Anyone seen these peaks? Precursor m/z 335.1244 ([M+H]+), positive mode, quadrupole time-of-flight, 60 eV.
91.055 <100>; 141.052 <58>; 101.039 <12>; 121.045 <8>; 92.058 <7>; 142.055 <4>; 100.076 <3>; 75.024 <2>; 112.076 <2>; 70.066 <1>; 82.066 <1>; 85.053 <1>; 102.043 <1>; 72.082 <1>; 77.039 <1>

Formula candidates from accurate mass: C8H20ClFN6O5 (+1.0 ppm), C12H25F2O4PS (-2.4 ppm), C14H20F2N2O3S (+2.6 ppm), C12H17F3N6S (-4.9 ppm), C8H23ClN6O4S (-5.6 ppm); 77 CHNOPSFCl formulas within 10 ppm. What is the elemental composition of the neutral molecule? C14H20F2N2O3S. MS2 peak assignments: 141.052 C8H7F2+, 121.045 C8H6F+, 101.039 C8H5+, 100.076 C5H10NO+, 91.055 C7H7+. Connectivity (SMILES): CN1CCOC(CNS(=O)(=O)Cc2ccc(C(F)F)cc2)C1. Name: 1-[4-(difluoromethyl)phenyl]-N-[(4-methylmorpholin-2-yl)methyl]methanesulfonamide.
